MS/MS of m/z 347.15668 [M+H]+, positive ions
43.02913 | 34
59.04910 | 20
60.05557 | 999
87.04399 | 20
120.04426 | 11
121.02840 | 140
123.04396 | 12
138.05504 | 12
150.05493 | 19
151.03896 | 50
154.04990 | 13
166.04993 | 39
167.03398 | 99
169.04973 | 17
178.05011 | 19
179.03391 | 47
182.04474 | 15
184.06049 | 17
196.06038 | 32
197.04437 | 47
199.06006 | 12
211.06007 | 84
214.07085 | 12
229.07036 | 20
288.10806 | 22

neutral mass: 346.1488
candidate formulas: C13H22N4O7 (+1.6 ppm), C24H23Cl (+1.7 ppm), C14H23F5N2S (-2.3 ppm), C14H21ClF2N6 (+2.8 ppm); 34 CHNOPSFCl formulas within 5 ppm
formula: C13H22N4O7
fragments: 211.06007 C10H11O5+, 167.03398 C8H7O4+, 151.03896 C8H7O3+, 121.02840 C7H5O2+, 60.05557 CH6N3+
name: Laninamivir
smiles: COC(C(O)CO)C1OC(C(=O)O)=CC(N=C(N)N)C1NC(C)=O
instrument: Orbitrap ID-X
collision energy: NCE 30%
